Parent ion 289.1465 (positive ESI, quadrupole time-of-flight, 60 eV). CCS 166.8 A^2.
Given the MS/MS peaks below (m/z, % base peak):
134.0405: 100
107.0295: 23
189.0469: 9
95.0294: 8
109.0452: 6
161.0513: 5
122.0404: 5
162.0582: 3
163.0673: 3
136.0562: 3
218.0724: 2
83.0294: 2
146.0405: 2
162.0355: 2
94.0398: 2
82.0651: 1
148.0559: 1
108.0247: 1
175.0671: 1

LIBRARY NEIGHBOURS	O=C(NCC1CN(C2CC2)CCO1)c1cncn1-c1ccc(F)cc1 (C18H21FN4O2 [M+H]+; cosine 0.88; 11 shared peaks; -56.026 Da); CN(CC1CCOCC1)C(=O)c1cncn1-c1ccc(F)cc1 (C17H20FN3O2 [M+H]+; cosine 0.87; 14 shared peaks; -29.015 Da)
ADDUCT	[M+H]+
CANDIDATE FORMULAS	C15H17FN4O (+2.0 ppm), C7H21FN6O3S (+4.3 ppm), C14H22ClFN2O (-4.3 ppm), C10H17F5N4 (+6.5 ppm); 23 CHNOPSFCl formulas within 10 ppm
FORMULA	C15H17FN4O
FRAGMENTS	189.0469 C10H6FN2O+, 162.0582 C9H7FN2+, 161.0513 C9H6FN2+, 109.0452 C7H6F+, 95.0294 C6H4F+
SMILES	NCC1CCN(C(=O)c2cncn2-c2ccc(F)cc2)C1
